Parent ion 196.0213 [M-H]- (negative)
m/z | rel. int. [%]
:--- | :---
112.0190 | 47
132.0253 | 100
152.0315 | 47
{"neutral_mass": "197.0288", "formula": "C9H5F2NO2", "smiles": "O=C(O)c1cc2c(F)ccc(F)c2[nH]1", "instrument": "Orbitrap ID-X", "collision_energy": "NCE 60%"}
